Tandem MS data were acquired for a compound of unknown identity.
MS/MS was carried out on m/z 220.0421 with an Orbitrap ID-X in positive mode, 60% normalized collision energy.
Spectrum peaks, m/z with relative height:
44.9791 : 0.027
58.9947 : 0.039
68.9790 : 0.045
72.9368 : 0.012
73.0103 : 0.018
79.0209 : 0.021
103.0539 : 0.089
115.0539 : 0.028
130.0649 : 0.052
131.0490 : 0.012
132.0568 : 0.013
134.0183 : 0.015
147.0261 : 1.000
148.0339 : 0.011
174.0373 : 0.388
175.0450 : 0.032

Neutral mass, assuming [M+H]+: 220.0421 - 1.0073 = 219.0348 Da.
Within 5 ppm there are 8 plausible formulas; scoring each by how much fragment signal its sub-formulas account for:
C6H10ClN5S +1.3 ppm, 9%
C11H9NO2S -2.6 ppm, 99%
C5H8F3NO5 -2.9 ppm, 79%
Peak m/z 68.9790 is consistent with C3HS+, a subformula of C11H9NO2S but not of C5H8F3NO5.
Fragment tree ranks C11H9NO2S first (-2.6 ppm, RDBE 8).
Can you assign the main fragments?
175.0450 C10H9NS+, loss of CHO2
174.0373 C10H8NS+, loss of formic acid (or H2O + CO) (CH2O2)
68.9790 C3HS+, loss of C8H9NO2
The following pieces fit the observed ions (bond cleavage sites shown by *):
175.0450 *Cc1scnc1-c1ccccc1
174.0373 *Cc1scnc1-c1ccccc1
With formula C11H9NO2S, the structure that explains the spectrum is O=C(O)Cc1scnc1-c1ccccc1.
